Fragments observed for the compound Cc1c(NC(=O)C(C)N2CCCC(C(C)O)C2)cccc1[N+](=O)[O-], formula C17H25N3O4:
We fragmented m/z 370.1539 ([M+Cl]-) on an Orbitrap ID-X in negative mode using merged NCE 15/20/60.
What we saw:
# m/z|RelativeIntensity
44.998|17
45.993|8
69.009|12
148.040|10
151.051|24
334.177|100
